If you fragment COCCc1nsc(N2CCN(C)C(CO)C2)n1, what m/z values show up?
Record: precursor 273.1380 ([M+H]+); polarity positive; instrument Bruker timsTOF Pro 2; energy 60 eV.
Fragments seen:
**> 30 %** 97.077	94.066	86.006	82.066	113.018
**5–30 %** 101.017	83.061	82.053	74.006	81.045	80.050	81.057	100.022	96.069	127.033	140.028	70.066	95.061	69.046	154.044
CCS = 158.3
